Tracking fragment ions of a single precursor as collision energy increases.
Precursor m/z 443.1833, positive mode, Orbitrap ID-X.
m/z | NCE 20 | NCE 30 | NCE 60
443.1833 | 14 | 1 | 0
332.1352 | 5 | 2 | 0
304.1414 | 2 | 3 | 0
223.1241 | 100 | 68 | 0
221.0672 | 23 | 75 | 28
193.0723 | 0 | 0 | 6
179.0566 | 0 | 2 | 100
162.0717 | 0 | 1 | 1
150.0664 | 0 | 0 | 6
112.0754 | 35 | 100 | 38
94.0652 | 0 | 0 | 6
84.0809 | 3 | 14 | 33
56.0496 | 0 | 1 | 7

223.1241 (C12H16FN2O+) dominates at low energy and 179.0566 (C7H7N4O2+) at high energy.
{"adduct": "[M+H]+", "formula": "C21H23FN6O4", "smiles": "Cn1c(=O)[nH]c(=O)c2[nH]c(CCC(=O)N3CCC(C(=O)Nc4cccc(F)c4)CC3)nc21"}
